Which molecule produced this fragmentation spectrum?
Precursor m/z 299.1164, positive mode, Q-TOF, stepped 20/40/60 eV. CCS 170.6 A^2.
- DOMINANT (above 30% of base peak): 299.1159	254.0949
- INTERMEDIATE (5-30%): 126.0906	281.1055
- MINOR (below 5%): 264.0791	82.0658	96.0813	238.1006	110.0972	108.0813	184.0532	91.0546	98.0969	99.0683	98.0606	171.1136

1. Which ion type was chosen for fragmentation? [M+H]+
2. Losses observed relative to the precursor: H2O (water) to 281.1055; CH3NO (formamide (or NH3 + CO)) to 254.0949
3. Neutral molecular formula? C14H19ClN2O3
4. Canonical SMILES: NC(=O)C1(O)CCCN(CCOc2cccc(Cl)c2)C1
